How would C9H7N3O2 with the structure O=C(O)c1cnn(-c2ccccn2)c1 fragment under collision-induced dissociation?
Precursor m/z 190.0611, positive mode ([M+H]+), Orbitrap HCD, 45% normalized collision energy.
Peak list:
96.0441 [100]; 78.0335 [24] = C5H4N+; 117.0570 [15]; 91.0539 [9]; 146.0711 [8] = C8H8N3+; 95.0237 [5] = C4H3N2O+; 51.0227 [5]; 172.0504 [5] = C9H6N3O+; 116.0492 [4]; 119.0601 [4]; 110.0598 [4]; 190.0610 [3] = C9H8N3O2+
